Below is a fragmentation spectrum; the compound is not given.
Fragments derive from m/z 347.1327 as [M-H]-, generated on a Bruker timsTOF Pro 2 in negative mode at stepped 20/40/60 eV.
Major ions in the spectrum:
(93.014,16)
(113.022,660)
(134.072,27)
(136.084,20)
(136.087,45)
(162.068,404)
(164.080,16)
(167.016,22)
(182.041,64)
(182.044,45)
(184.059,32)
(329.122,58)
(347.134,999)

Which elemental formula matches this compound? C17H18F2N4O2. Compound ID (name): N'-[1-(3,4-difluorophenyl)ethyl]-N-(4,5,6,7-tetrahydro-1H-indazol-5-yl)ethanediamide. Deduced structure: CC(NC(=O)C(=O)NC1CCc2[nH]ncc2C1)c1ccc(F)c(F)c1.
